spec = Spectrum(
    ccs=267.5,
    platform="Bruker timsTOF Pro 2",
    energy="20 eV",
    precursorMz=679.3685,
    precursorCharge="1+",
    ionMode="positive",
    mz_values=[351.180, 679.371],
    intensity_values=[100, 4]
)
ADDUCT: [2M+Na]+
NEUTRAL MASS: 328.1899
FORMULA: C18H24N4O2
